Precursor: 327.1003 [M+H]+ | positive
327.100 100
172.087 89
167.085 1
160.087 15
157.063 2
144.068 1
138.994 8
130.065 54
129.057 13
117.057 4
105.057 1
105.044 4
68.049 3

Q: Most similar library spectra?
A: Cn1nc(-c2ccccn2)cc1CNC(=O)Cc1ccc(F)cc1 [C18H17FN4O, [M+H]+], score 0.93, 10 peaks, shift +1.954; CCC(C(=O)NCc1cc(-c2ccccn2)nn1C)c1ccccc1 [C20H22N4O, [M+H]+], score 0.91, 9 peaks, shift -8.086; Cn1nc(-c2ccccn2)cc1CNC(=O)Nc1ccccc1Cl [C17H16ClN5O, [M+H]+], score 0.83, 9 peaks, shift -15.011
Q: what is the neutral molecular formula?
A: C17H15ClN4O
Q: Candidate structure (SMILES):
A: Cn1nc(-c2ccccn2)cc1CNC(=O)c1cccc(Cl)c1
Q: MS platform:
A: Orbitrap ID-X
Q: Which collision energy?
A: stepped or merged NCE 20/45/60
